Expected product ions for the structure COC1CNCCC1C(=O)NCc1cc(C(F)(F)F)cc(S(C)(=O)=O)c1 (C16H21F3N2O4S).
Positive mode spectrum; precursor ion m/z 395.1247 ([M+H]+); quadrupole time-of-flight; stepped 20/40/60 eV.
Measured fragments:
395.1254 100 C16H22F3N2O4S+
82.0657 42 C5H8N+
363.0988 29 C15H18F3N2O3S+
142.0868 15 C7H12NO2+
237.0196 7 C9H8F3O2S+
110.0607 4
80.0502 3
CCS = 180.8
